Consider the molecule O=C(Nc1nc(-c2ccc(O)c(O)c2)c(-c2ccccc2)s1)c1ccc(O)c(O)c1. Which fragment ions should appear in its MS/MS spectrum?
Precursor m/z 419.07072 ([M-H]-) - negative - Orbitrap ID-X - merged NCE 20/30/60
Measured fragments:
**over 30%** 309.03274 [C16H9N2O3S-]; 419.06899 [C22H15N2O5S-]; 109.02939 [C6H5O2-]; 139.99380; 283.05366 [C15H11N2O2S-]
**5 to 30%** 241.03243; 256.04292; 57.97552; 134.02480 [C7H4NO2-]; 191.99979; 222.05577; 223.06343
**up to 5%** 249.06635; 147.01489 [C8H5NS-]; 194.06102; 213.03777
